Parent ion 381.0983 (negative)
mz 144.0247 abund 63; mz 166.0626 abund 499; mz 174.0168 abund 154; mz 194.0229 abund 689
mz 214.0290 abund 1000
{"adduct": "[M-H]-", "formula": "C17H14F4N4O2", "fragments": "214.0290 C10H4F4N-, 166.0626 C7H8N3O2-, 144.0247 C9H3FN-", "groups": "amide, benzene ring, indole, imidazole, trifluoromethyl, aryl fluoride", "smiles": "O=C(NC(c1c[nH]c2cccc(F)c12)C(F)(F)F)c1cn2c(n1)COCC2", "instrument": "Bruker timsTOF Pro 2", "collision_energy": "40 eV", "ccs": "187.4"}
